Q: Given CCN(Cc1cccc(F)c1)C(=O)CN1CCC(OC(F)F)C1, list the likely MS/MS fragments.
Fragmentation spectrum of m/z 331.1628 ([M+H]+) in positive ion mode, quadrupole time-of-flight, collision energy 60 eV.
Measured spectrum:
73.046   52
80.050   60
82.066   300
100.056   75
102.072   999
109.045   91
150.073   295
CCS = 177.3
